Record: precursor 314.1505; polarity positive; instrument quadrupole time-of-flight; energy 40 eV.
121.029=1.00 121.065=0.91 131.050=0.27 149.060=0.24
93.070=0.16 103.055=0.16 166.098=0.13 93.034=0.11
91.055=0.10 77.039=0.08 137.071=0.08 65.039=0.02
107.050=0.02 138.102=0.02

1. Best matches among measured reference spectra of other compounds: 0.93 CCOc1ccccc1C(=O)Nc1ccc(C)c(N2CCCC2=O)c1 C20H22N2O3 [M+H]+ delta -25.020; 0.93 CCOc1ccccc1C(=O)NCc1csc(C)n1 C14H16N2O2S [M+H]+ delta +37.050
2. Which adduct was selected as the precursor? [M+H]+
3. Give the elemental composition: C17H19N3O3
4. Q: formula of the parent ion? C17H20N3O3+
5. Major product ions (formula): 166.098 C8H12N3O+; 149.060 C9H9O2+; 131.050 C9H7O+; 121.065 C8H9O+; 121.029 C7H5O2+; 103.055 C8H7+; 93.070 C7H9+; 93.034 C6H5O+
6. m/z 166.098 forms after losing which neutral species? C9H8O2
7. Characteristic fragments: 77.039 = phenyl
8. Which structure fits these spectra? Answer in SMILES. CCOc1ccccc1C(=O)N1CCc2c(ncn(C)c2=O)C1
